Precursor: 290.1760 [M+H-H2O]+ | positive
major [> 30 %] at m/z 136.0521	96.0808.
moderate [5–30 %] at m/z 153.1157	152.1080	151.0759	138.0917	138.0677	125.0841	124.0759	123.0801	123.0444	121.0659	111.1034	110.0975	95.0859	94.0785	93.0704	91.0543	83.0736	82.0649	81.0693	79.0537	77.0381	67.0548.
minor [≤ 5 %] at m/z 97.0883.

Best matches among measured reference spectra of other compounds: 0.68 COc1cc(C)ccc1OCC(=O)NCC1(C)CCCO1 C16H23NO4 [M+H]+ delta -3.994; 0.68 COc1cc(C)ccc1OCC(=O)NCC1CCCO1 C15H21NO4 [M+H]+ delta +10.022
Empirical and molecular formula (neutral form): C17H25NO4
For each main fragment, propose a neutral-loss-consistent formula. 151.0759 C9H11O2+; 138.0917 C8H12NO+; 138.0677 C8H10O2+; 136.0521 C8H8O2+; 123.0801 C8H11O+; 96.0808 C6H10N+; 95.0859 C7H11+; 79.0537 C6H7+
What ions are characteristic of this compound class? 77.0381 = phenyl
Structure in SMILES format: COc1cc(C)ccc1OCC(=O)N1CCCC(C)(O)CC1
Which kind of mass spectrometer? Bruker timsTOF Pro 2
Energy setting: 40 eV
Collision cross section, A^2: 168.7
